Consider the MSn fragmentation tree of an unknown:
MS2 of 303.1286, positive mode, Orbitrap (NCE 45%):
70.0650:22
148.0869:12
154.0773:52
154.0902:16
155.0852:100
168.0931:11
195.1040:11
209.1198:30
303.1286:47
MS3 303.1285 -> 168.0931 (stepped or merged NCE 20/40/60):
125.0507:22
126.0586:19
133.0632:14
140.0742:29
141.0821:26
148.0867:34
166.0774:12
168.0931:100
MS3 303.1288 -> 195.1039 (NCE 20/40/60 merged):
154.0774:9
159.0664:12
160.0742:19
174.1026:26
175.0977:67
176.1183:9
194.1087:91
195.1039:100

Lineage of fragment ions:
C12H20FN4O2S+ -(C4H9NO2S)-> C8H11FN3+
C12H20FN4O2S+ -(C3H8O2S)-> C9H12FN4+
Ion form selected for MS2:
[M+H]+
What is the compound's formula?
C12H19FN4O2S
Suggested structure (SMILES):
CCc1ncnc(N2CCC(N(C)S(C)(=O)=O)C2)c1F
